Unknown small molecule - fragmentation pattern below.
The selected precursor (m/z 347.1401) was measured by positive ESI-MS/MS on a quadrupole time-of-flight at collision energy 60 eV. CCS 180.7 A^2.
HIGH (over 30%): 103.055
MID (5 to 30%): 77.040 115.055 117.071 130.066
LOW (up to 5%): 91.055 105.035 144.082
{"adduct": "[M+H]+", "neutral_mass": "346.1317", "precursor_ion": "C21H19N2O3+", "diagnostic_ions": "77.040 = phenyl", "formula": "C21H18N2O3", "smiles": "CC1(c2ccccc2)CC(=O)N(Cc2coc(-c3ccccc3)n2)C1=O"}
